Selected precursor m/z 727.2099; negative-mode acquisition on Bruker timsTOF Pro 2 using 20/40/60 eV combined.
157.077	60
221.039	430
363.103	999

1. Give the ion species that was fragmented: [2M-H]-
2. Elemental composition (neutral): C17H20N2O5S
3. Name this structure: 4-[(7-methylquinoline-8-sulfonamido)methyl]oxane-4-carboxylic acid
4. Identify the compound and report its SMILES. Cc1ccc2cccnc2c1S(=O)(=O)NCC1(C(=O)O)CCOCC1
